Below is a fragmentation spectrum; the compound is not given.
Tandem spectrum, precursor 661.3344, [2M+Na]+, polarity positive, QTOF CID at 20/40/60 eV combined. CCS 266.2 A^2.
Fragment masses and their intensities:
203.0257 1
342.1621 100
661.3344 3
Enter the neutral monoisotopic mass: 319.1718. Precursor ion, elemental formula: C34H50N6NaO2S2+. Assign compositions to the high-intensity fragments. 342.1621 C17H25N3NaOS+. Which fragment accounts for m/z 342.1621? C17H25N3NaOS+. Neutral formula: C17H25N3OS. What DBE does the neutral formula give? 7. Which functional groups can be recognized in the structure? urea, pyrrolidine, thiazole. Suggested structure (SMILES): O=C(NC(c1nccs1)C1CC1)N1CCC2(CCCCC2)C1.
